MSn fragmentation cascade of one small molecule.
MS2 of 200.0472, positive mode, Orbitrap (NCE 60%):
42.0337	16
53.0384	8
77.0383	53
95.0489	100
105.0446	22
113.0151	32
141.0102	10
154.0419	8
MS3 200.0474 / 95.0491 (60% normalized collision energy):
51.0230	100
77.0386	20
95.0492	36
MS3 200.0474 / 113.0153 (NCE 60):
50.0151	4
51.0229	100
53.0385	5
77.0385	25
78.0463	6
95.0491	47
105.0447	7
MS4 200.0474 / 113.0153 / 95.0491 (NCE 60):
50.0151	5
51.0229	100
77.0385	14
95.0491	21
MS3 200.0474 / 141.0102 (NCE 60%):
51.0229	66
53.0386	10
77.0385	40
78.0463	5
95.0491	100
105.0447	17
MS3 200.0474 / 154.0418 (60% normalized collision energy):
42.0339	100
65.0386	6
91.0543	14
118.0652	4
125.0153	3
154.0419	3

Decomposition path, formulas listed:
C9H11ClNO2+, minus C3H5NO2 gives C6H6Cl+
C9H11ClNO2+, minus C2H5NO gives C7H6ClO+
C9H11ClNO2+, minus CH2O2 gives C8H9ClN+
1. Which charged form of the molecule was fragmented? [M+H]+
2. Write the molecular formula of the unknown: C9H10ClNO2
3. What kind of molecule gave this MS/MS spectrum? Carboxylic acids and derivatives
4. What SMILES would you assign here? CNC(C(=O)O)c1ccccc1Cl
